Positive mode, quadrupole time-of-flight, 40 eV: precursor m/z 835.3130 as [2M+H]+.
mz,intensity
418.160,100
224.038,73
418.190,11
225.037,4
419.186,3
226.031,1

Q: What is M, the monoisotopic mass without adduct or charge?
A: 417.1522
Q: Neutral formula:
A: C21H24FN3O3S
Q: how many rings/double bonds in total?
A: 11
